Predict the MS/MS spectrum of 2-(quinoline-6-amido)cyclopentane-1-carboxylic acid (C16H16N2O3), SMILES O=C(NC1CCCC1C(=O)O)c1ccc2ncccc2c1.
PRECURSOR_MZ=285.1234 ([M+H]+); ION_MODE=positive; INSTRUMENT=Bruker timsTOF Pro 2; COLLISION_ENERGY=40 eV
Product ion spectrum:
large (30-100%): 199.0506; 173.0714 [C10H9N2O+] | medium (5-30%): 155.0610 [C10H7N2+]; 285.1241 [C16H17N2O3+]; 129.0578 [C9H7N+]; 130.0654 [C9H8N+]; 174.0554; 158.0611 [C10H8NO+]; 128.0501 [C9H6N+] | small (0-5%): 267.1141 [C16H15N2O2+]; 239.1187 [C15H15N2O+]
